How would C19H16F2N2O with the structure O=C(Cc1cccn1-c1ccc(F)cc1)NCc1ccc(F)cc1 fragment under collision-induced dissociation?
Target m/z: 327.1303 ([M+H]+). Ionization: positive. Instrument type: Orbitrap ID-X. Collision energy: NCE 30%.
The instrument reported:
109.0448	100
126.0714	3
174.0715	43
202.0664	2
214.0666	3
268.0938	3
282.1094	29
